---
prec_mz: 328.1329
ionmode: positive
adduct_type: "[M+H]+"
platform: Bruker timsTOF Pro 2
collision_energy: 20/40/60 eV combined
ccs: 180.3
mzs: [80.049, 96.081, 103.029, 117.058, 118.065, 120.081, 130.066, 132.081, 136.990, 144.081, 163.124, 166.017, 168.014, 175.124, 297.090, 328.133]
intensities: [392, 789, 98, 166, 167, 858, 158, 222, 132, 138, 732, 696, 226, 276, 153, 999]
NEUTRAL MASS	327.1251
PRECURSOR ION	C17H19ClN5+
FRAGMENTS	166.017 C7H5ClN3+, 163.124 C10H15N2+, 120.081 C8H10N+, 96.081 C6H10N+, 80.049 C5H6N+
FORMULA	C17H18ClN5
RDBE	11
GROUPS	tertiary amine, nitrile, pyridine, pyrrolidine, aryl chloride
SMILES	CN1CCC(CNc2ncc(C#N)cc2Cl)C1c1cccnc1
